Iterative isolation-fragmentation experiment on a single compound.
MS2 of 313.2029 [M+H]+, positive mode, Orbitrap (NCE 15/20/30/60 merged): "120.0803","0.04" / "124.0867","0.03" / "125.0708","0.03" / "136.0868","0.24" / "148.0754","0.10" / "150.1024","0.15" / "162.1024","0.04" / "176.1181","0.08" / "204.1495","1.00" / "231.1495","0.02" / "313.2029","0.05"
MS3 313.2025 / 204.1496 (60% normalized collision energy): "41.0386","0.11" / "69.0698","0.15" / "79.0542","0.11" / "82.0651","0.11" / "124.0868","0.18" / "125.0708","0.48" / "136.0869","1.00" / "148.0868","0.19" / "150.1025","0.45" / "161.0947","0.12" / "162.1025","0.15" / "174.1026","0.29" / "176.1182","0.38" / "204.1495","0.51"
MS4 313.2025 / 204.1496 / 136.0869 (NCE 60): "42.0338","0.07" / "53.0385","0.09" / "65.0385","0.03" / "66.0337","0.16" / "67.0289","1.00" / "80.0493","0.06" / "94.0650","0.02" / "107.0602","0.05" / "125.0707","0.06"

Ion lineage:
C18H25N4O+, minus C6H7NO gives C12H18N3+, minus C5H8 gives C7H10N3+
Write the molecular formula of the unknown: C18H24N4O
SMILES: Cc1cc(C)nc(N2CCC(COc3ncccc3C)CC2)n1
